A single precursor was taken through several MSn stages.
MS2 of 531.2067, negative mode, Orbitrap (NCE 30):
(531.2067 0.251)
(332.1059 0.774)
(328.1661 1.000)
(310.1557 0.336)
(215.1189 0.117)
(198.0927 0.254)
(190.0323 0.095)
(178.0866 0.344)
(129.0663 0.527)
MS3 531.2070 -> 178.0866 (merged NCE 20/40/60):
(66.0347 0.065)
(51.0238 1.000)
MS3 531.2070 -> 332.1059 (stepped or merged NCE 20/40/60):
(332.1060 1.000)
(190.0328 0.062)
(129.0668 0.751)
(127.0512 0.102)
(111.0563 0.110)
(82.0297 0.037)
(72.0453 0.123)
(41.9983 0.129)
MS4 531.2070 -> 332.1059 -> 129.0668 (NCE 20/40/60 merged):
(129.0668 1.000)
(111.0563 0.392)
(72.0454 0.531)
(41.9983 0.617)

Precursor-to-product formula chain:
C26H32FN4O5S- -(C16H20FN3O3S)-> C10H12NO2-
1. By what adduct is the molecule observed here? [M-H]-
2. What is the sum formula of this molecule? C26H33FN4O5S
3. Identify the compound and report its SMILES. Cc1ncsc1-c1ccc(CNC(=O)C2CC(O)CN2C(=O)C(NC(=O)C2(F)CC2)C(C)(C)C)c(O)c1
